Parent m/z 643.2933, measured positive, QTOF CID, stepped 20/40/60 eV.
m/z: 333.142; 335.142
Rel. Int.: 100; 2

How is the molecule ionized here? [2M+Na]+
So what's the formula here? C15H22N2O5
